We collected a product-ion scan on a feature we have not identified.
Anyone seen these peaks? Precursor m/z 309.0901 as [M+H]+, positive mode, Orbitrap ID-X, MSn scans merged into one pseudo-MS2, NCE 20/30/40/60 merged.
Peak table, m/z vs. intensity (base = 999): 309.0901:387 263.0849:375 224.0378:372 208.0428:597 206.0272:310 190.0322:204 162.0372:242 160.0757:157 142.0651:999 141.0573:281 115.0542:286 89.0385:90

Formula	C14H16N2O4S
Smiles	O=C(O)C(C)N(C)S(=O)(=O)c1cc(C)cc2cccnc12
Name	(2S)-2-(N-methyl-6-methylquinoline-8-sulfonamido)propanoic acid
